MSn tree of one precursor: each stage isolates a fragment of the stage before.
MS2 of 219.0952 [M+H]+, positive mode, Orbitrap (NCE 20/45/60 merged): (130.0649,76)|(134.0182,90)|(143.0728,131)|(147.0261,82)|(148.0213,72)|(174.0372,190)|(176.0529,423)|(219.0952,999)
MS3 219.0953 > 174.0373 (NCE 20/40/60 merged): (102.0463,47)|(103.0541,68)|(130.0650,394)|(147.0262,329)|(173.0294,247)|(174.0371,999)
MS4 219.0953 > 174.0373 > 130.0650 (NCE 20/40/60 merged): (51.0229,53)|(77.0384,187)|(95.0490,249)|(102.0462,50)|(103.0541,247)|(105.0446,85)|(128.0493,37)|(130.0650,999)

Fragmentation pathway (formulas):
C12H15N2S+ -(C2H7N)-> C10H8NS+ -(CS)-> C9H8N+
formula	C12H14N2S
smiles	C1CNCCN1c1cccc2sccc12
name	1-(Benzo[b]thiophen-4-yl)piperazine
